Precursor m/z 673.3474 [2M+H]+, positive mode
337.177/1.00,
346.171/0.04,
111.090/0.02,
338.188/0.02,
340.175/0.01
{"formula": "C18H20N6O", "precursor_ion": "C36H41N12O2+", "fragments": "337.177 C18H21N6O+", "rdbe": "12", "smiles": "Cc1nn(C)c(C)c1C(=O)Nc1cccc(-c2nc(C3CC3)n[nH]2)c1", "instrument": "Bruker timsTOF Pro 2", "collision_energy": "40 eV", "ccs": "266.0"}
